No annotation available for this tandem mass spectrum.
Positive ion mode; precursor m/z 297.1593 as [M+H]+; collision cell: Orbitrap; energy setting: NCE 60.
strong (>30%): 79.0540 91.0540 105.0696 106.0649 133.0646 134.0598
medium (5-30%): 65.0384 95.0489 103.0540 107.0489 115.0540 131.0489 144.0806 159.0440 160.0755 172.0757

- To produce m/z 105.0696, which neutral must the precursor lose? C10H12N2O2
- Which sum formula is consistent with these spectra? C18H20N2O2
- Total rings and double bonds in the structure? 10
- Structural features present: amide; secondary amine; benzene ring
- 2D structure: CNCc1cccc(NC(=O)C2COc3ccccc3C2)c1
